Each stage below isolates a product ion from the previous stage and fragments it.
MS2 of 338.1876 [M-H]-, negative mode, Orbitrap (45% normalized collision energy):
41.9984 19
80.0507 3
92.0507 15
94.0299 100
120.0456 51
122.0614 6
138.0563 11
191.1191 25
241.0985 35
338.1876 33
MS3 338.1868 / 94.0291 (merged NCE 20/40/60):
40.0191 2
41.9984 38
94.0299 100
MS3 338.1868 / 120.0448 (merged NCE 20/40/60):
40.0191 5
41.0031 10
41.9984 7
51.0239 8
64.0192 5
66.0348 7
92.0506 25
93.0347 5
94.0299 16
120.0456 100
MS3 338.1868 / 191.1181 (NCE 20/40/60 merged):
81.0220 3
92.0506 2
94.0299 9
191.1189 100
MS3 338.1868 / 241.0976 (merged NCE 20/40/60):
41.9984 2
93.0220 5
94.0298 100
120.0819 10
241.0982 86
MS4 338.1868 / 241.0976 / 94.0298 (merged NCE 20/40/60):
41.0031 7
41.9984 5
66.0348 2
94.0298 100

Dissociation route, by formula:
C20H24N3O2-, minus C15H20N2O gives C5H4NO-
C20H24N3O2-, minus C13H18N2O gives C7H6NO-
C20H24N3O2-, minus C9H9NO gives C11H15N2O-
C20H24N3O2-, minus C6H11N gives C14H13N2O2-, minus C9H9NO gives C5H4NO-
FORMULA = C20H25N3O2
NAME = N-(4-ETHYLPHENYL)-6-OXO-1-[2-(PYRROLIDIN-1-YL)ETHYL]-1,6-DIHYDROPYRIDINE-3-CARBOXAMIDE
SMILES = CCc1ccc(NC(=O)c2ccc(=O)n(CCN3CCCC3)c2)cc1
